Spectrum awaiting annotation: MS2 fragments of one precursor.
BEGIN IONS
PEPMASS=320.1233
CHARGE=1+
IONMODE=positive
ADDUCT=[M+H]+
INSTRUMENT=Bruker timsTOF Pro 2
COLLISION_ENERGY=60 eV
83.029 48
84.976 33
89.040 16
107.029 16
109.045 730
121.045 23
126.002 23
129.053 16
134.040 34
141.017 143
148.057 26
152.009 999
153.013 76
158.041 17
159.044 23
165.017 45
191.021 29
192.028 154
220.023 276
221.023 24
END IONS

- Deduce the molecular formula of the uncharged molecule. C16H18FN3OS
- Top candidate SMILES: NCC1CCN(C(=O)c2csc(Cc3ccccc3F)n2)C1
- Molecule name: 1-(1-{2-[(2-fluorophenyl)methyl]-1,3-thiazole-4-carbonyl}pyrrolidin-3-yl)methanamine
